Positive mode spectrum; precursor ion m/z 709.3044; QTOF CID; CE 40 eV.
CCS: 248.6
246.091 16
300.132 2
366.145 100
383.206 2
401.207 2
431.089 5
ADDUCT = [2M+Na]+
NEUTRAL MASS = 343.1584
FORMULA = C20H22FNO3
RDBE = 10
